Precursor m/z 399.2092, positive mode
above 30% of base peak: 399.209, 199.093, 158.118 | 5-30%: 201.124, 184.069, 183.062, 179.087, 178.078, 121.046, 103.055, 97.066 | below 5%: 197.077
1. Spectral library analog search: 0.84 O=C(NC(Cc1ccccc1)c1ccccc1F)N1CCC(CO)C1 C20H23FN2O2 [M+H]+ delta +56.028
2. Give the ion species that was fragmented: [M+H]+
3. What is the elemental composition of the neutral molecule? C23H27FN2O3
4. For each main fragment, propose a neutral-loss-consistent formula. 201.124 C9H17N2O3+; 199.093 C14H12F+; 158.118 C8H16NO2+; 121.046 C8H6F+; 97.066 C6H9O+
5. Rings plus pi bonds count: 11
6. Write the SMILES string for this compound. O=C(NC(Cc1ccccc1)c1ccccc1F)N1CCOC2(CCOCC2)C1
7. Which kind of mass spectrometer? Bruker timsTOF Pro 2
8. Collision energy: stepped 20/40/60 eV
9. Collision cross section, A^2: 192.2
